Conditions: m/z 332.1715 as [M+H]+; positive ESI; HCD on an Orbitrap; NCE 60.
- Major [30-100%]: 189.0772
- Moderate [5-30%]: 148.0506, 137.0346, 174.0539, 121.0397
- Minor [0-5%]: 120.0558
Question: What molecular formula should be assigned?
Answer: C16H21N5O3
Question: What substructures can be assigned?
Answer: urea, pyridine, morpholine, pyrazole
Question: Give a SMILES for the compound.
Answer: Cc1nn(C)c2ncc(NC(=O)N3CCOC4(CCOC4)C3)cc12
